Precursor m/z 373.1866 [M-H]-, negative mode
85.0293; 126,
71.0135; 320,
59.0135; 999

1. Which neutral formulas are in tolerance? C20H27FN4S (-0.5 ppm), C18H30O8 (-0.5 ppm), C19H29ClF2N2O (+0.6 ppm), C15H30F3N2O3P (-2.0 ppm), C12H31N4O7P (+2.2 ppm); 33 CHNOPSFCl formulas within 5 ppm
2. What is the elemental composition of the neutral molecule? C18H30O8
3. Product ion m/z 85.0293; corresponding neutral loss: C14H24O6
4. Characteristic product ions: 59.0135 = acetate or sugar cross-ring ion
5. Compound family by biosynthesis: Fatty acids > Octadecanoids > Jasmonic acids
6. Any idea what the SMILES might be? C1(CC=CCC)C(CC(=O)O)CCC1OC1OC(CO)C(O)C(O)C1O
7. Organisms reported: Perilla frutescens
8. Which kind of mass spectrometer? Orbitrap ID-X
9. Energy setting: NCE 60%
